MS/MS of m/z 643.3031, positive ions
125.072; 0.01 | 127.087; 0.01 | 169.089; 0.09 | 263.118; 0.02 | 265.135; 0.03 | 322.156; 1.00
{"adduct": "[2M+H]+", "formula": "C19H19N3O2", "smiles": "Cn1c(CNc2ccc(-c3ccccc3)cc2)cc(=O)n(C)c1=O", "instrument": "Bruker timsTOF Pro 2", "collision_energy": "40 eV", "ccs": "230.7"}
